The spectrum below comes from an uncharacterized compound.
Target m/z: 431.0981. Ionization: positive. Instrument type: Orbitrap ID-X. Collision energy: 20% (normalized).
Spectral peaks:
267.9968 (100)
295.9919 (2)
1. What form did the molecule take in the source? [M+H]+
2. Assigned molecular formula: C21H23BrN2O3
3. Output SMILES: C1Cc2ccc(Br)cc2C(C(=O)Nc2c(C)cc(C)cc2C)N1C(=O)OC
